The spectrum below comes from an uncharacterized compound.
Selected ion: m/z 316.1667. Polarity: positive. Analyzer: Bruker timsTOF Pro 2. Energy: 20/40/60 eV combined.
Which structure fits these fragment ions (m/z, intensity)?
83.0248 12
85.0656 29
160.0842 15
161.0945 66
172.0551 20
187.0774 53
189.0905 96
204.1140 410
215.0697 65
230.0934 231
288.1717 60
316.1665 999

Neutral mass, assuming [M+H]+: 316.1667 - 1.0073 = 315.1594 Da.
33 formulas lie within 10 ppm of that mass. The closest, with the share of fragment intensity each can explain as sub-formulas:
C8H23FN7O3P +3.2 ppm, 93%
C17H21N3O3 +3.6 ppm, 98%
C11H22N7O2P +6.9 ppm, 98%
C10H18FN9O2 +8.5 ppm, 98%
Rather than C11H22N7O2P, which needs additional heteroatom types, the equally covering C17H21N3O3 is selected (+3.6 ppm, RDBE 9).
Fragment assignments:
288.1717 C16H22N3O2+, loss of carbon monoxide (CO)
230.0934 C12H12N3O2+, loss of C5H10O
204.1140 C11H14N3O+, loss of C6H8O2
Parts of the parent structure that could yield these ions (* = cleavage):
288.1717 *CC(C)C(*)C(=O)Nc1cc(-c2cccc(OC)c2)nn1C
230.0934 *C(=O)Nc1cc(-c2cccc(OC)c2)nn1C
204.1140 *Nc1cc(-c2cccc(OC)c2)nn1C
The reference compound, COc1cccc(-c2cc(NC(=O)C3OCCC3C)n(C)n2)c1, has the formula C17H21N3O3.
